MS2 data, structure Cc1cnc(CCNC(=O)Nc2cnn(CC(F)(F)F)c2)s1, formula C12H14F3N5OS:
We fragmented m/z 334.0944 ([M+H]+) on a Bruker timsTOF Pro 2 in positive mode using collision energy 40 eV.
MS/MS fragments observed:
s (>30%): [114.038 [C5H8NS+],126.038 [C6H8NS+],169.044 [C7H9N2OS+]]
m (5-30%): [73.011,143.064]
w (<5%): [113.030,116.034,128.034,166.059 [C5H7F3N3+],171.039,192.038 [C6H5F3N3O+]]
